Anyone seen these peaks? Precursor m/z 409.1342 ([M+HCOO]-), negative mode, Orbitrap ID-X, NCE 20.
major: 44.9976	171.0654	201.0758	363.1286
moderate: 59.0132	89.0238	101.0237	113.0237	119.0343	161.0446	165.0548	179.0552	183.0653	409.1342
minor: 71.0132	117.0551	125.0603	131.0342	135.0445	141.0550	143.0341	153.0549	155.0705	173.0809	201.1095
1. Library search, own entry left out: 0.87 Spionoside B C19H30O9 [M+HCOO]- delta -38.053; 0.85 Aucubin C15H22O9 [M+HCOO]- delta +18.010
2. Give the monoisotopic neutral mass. 364.1369
3. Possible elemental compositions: C11H24Cl2F2N6O (+0.9 ppm), C12H16N10O4 (+1.1 ppm), C15H24O10 (-2.6 ppm); 51 CHNOPSFCl formulas within 5 ppm
4. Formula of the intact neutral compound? C15H24O10
5. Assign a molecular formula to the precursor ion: C16H25O12-
6. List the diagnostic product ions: 59.0132 = acetate or sugar cross-ring ion
7. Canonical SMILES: C1COC(OC2OC(CO)C(O)C(O)C2O)C2C1C(O)C1OC12CO
8. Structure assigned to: Dihydrocatalpol
